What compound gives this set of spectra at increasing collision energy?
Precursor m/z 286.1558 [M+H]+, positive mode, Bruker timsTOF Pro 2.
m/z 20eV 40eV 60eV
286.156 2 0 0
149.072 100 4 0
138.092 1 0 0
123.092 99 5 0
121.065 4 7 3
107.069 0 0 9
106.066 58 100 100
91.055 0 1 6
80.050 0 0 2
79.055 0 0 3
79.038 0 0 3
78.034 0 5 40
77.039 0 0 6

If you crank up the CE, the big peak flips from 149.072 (C8H9N2O+) to 106.066 (C7H8N+).
formula: C16H19N3O2
smiles: COc1cccc(CNC(=O)NC(C)c2ccccn2)c1
